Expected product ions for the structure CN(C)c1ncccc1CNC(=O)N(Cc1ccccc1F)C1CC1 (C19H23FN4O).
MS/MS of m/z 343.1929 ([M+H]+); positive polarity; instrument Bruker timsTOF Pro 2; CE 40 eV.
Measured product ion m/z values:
92.0498 <25%> | 108.0810 <2%> | 109.0450 <32%> | 123.0920 <27%> | 135.0920 <100%> | 178.0981 <6%>
